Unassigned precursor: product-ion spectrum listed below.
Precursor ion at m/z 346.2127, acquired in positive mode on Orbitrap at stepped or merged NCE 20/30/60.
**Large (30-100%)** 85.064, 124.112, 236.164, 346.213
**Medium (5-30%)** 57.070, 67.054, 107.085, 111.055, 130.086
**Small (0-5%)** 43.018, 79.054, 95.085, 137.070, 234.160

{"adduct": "[M+H]+", "precursor_ion": "C19H28N3O3+", "diagnostic_ions": "57.070 = butyl cation", "formula": "C19H27N3O3", "rdbe": "8", "smiles": "Cc1cnc(OCC23CCCC2CN(C(=O)C2CCCCO2)C3)nc1", "name": "5-methyl-2-{[2-(oxane-2-carbonyl)-octahydrocyclopenta[c]pyrrol-3a-yl]methoxy}pyrimidine"}
